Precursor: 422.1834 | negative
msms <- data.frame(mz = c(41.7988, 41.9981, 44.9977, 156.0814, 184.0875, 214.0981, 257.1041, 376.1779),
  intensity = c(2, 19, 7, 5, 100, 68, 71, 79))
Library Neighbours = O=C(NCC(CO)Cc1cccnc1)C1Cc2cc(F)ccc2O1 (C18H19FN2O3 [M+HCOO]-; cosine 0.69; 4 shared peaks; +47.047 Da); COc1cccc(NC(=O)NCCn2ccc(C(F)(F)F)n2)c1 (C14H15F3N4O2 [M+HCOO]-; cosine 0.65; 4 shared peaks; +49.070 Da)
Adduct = [M+HCOO]-
Candidate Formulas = C21H23N5O2 (+0.1 ppm), C17H28FNO7 (+0.6 ppm), C10H28FN7O5S (-1.2 ppm), C18H27ClF3N3 (+1.7 ppm), C16H23F4N5O (+3.5 ppm); 30 CHNOPSFCl formulas within 5 ppm
Formula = C21H23N5O2
Precursor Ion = C22H24N5O4-
Fragments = 376.1779 C21H22N5O2-; 257.1041 C13H13N4O2-; 184.0875 C11H10N3-
Rdbe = 13
Smiles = N(C(=O)NCCc1ccncc1C)c1cccc(-c2n[nH]c3c2COCC3)c1
Instrument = Orbitrap ID-X
Collision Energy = merged NCE 15/20/60
